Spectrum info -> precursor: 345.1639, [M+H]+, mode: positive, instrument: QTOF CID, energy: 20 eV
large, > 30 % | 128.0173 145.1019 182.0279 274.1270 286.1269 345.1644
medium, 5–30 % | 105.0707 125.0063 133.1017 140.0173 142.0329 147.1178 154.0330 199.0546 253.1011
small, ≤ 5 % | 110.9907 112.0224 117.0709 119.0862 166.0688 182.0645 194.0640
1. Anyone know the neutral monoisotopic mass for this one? 344.1558
2. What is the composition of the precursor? C19H25N2O2S+
3. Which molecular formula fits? C19H24N2O2S
4. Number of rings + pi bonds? 9
5. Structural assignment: CC(=O)NCc1ccc(C(=O)NCC(C)(C)c2ccc(C)cc2)s1
